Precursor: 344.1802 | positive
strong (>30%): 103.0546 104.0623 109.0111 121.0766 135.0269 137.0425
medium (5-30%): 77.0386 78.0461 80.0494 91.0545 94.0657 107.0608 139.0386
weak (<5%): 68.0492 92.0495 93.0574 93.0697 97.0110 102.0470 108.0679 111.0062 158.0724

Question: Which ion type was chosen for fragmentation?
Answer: [M+H]+
Question: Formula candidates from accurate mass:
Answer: C9H26FN9S2 (-2.2 ppm), C19H25N3OS (+3.2 ppm), C11H29N5O3S2 (+5.1 ppm), C16H29N3OS2 (-6.6 ppm); 43 CHNOPSFCl formulas within 10 ppm
Question: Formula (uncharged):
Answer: C19H25N3OS
Question: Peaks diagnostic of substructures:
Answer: 91.0545 = benzyl/tropylium, 77.0386 = phenyl
Question: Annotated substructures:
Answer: urea, thioether, benzene ring, pyridine
Question: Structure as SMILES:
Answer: CC(C)Sc1ccc(C(C)NC(=O)N(C)Cc2ccncc2)cc1
Question: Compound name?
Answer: 1-methyl-3-{1-[4-(propan-2-ylsulfanyl)phenyl]ethyl}-1-[(pyridin-4-yl)methyl]urea
Question: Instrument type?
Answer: Bruker timsTOF Pro 2
Question: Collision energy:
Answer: 60 eV
Question: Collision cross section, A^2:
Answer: 179.3
